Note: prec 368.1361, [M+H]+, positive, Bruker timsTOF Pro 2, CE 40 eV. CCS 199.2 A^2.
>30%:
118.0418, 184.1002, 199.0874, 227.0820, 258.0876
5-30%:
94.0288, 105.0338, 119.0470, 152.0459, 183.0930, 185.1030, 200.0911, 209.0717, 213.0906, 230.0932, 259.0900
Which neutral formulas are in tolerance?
C14H24F2N3O2PS (-1.8 ppm), C18H17N5O4 (+2.1 ppm), C12H25ClF3N3O2S (-5.4 ppm); 89 CHNOPSFCl formulas within 10 ppm
Composition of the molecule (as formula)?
C18H17N5O4
Which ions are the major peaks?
258.0876 C13H12N3O3+; 227.0820 C13H11N2O2+; 199.0874 C12H11N2O+; 184.1002 C12H12N2+; 183.0930 C12H11N2+; 118.0418 C6H4N3+; 105.0338 C7H5O+; 94.0288 C5H4NO+
Tentative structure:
Cc1nn(Cc2ccc(C(=O)Nc3ncccc3O)cc2)c(C)c1[N+](=O)[O-]
